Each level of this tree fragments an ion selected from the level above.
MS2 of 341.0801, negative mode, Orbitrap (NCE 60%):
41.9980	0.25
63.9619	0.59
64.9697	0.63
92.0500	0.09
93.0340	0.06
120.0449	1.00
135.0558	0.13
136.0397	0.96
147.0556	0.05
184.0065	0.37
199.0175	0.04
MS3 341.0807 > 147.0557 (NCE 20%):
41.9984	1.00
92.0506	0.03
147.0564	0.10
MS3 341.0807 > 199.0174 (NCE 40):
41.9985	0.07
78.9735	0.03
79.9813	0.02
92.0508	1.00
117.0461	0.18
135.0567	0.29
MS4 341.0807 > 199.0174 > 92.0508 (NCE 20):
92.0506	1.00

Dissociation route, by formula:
C14H17N2O6S- -(C7H10O3)-> C7H7N2O3S- -(CHNO3S)-> C6H6N-
Ionization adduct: [M-H]-. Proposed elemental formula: C14H18N2O6S. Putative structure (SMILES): C1CN(S(=O)(=O)c2ccc(C(N)=O)cc2)CCC1(OC)C(=O)O.
